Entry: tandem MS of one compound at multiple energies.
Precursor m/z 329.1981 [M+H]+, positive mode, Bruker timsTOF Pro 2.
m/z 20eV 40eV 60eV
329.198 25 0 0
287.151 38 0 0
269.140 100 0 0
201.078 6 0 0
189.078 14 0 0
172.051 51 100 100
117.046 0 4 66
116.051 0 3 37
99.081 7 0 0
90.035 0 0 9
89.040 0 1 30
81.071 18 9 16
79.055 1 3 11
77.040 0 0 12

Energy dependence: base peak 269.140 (C15H17N4O+) at low CE -> 172.051 (C9H6N3O+) at high CE.
Q: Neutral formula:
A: C18H24N4O2
Q: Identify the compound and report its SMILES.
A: CC(C)OC1CC(NC(=O)c2cnn(-c3ccccc3)n2)C1(C)C
Q: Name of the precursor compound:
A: N-[2,2-dimethyl-3-(propan-2-yloxy)cyclobutyl]-2-phenyl-2H-1,2,3-triazole-4-carboxamide
